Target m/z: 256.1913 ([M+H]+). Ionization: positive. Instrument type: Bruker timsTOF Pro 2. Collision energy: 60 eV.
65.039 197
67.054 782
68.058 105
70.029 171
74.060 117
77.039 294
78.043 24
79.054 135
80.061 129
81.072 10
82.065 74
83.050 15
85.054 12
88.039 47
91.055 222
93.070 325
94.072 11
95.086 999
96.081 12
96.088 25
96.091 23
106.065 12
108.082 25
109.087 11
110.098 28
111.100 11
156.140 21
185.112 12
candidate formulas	C14H25NO3 (+2.3 ppm), C12H22FN5 (-7.4 ppm), C7H22FN7O2 (+8.3 ppm)
formula	C14H25NO3
groups	amide, alcohol, morpholine
smiles	CCC(O)CC(=O)N1CCOC2(CCCCC2)C1
